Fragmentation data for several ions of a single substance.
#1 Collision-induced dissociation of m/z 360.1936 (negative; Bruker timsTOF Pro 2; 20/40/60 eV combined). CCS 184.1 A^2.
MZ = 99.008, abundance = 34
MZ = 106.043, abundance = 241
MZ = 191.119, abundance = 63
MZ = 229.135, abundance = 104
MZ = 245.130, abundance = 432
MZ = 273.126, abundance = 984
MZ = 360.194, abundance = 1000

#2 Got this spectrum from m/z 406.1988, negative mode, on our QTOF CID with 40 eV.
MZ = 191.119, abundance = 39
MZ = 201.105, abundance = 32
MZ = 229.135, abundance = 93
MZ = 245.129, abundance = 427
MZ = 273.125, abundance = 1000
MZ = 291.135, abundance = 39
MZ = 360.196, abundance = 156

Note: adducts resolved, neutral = 361.2009 from 360.1936 as [M-H]-; 361.2006 from 406.1988 as [M+HCOO]-.
Question: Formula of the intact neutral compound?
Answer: C19H27N3O4
Question: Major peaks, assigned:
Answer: from the [M+HCOO]- precursor, 360.196 C19H26N3O4-, 273.125 C15H17N2O3-, 245.129 C14H17N2O2-, 229.135 C14H17N2O-, 191.119 C11H15N2O-
Question: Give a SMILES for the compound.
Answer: O=C(CCC(=O)N1CCN(Cc2cccc(O)c2)CC1)N1CCOCC1
